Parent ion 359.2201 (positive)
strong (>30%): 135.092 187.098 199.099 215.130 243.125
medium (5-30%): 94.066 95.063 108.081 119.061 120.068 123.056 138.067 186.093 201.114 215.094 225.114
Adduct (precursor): [M+H]+
Give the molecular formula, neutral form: C18H26N6O2
Best-matching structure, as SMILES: n1cc(C2CC2)c(CNC(=O)c2nn(C)cc2CN2CCC(O)C2)n1C
Which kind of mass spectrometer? Bruker timsTOF Pro 2
Collision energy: 40 eV
Collision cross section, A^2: 188.9
